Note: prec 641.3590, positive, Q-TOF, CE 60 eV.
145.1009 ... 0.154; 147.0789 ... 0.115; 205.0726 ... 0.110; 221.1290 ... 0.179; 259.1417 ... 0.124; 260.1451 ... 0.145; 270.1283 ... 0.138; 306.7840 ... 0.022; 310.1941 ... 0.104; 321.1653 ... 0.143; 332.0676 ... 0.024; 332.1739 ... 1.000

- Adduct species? [2M+Na]+
- What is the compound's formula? C19H23N3O
- Can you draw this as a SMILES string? Cc1ccc2c(c1)C(NC(=O)C1CC1c1cnn(C)c1)CCC2
